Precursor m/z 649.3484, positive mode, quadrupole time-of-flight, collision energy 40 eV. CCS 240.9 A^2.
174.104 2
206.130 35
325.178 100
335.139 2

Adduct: [2M+H]+
Formula: C17H20N6O
Fragments: 325.178 C17H21N6O+; 206.130 C11H16N3O+
Groups: methoxy; nitrile; pyridine; pyrrolidine; pyrimidine
Smiles: n1cc(NCC2CC(OC)CN2c2cc(C)ncn2)ccc1C#N
Name: 5-({[(2S,4S)-4-methoxy-1-(6-methylpyrimidin-4-yl)pyrrolidin-2-yl]methyl}amino)pyridine-2-carbonitrile
